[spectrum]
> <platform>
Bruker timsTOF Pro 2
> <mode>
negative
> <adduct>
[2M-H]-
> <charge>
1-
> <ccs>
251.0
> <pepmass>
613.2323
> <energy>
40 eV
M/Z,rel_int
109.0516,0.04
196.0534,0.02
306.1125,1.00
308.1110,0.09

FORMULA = C14H18ClN5O
SMILES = CC(Cc1ccccc1Cl)C(=O)NC(C)(C)c1nn[nH]n1
